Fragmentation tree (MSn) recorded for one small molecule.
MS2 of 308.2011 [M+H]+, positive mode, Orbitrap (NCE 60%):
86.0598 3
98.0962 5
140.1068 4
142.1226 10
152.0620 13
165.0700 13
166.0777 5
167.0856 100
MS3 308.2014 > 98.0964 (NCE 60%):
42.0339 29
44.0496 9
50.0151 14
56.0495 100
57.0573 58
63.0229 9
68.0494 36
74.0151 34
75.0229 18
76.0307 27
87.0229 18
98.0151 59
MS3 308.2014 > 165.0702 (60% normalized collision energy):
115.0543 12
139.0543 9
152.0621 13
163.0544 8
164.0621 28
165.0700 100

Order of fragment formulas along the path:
C21H26NO+ -(C15H14O)-> C6H12N+
C21H26NO+ -(C8H17NO)-> C13H9+
{"formula": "C21H25NO", "smiles": "CN1C2CCC1CC(OC(c1ccccc1)c1ccccc1)C2", "name": "benztropine"}
